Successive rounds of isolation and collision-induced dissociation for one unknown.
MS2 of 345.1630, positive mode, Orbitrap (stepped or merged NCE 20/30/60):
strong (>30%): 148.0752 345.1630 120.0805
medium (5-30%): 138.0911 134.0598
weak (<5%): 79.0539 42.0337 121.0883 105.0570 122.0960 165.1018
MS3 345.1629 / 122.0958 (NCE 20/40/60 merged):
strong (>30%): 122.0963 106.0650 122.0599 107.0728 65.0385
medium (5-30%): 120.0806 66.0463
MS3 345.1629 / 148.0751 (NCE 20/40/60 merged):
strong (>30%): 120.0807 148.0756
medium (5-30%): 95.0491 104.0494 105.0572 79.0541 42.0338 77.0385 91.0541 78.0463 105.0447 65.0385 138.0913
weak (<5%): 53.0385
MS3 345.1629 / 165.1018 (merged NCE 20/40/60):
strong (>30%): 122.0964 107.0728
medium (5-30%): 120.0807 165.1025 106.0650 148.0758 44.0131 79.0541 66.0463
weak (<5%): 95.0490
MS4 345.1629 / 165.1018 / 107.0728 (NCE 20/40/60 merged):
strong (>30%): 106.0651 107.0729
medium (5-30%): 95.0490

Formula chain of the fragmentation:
C19H25N2O2S+, minus C11H13NO2S gives C8H12N+
C19H25N2O2S+, minus C10H15NOS gives C9H10NO+
C19H25N2O2S+, minus C10H12OS gives C9H13N2O+, minus C2H4NO gives C7H9N+
Which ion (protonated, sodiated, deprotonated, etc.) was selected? [M+H]+
Candidate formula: C19H24N2O2S
Give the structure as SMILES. CN(C)c1cccc(C(=O)NCC2(c3ccsc3)CCOCC2)c1
